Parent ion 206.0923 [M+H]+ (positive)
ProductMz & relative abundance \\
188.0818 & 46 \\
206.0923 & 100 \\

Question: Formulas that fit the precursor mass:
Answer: C10H11N3O2 (-0.5 ppm), C5H12ClN7 (+3.7 ppm)
Question: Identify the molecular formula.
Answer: C10H11N3O2
Question: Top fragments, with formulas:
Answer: 188.0818 C10H10N3O+
Question: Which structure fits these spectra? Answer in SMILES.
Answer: Cc1cc(C)n2nc(C)c(C(=O)O)c2n1
Question: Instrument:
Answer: Orbitrap ID-X
Question: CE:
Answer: NCE 20%
